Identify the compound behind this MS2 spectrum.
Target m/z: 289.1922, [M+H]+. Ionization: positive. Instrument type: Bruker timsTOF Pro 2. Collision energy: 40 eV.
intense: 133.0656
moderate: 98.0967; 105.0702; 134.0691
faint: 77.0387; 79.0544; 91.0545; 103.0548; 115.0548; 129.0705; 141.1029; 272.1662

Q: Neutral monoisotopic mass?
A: 288.1838
Q: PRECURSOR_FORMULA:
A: C17H25N2O2+
Q: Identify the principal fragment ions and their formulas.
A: 141.1029 C7H13N2O+, 133.0656 C9H9O+, 129.0705 C10H9+, 105.0702 C8H9+, 98.0967 C6H12N+
Q: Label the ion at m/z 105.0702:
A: C8H9+
Q: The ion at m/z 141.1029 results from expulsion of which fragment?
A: C10H12O
Q: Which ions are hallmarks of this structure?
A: 91.0545 = benzyl/tropylium
Q: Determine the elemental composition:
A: C17H24N2O2
Q: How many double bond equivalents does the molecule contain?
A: 7
Q: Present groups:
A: amide, primary amine, benzene ring, piperidine
Q: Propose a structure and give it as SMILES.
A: NCC1CCCCN1C(=O)CC1OCCc2ccccc21
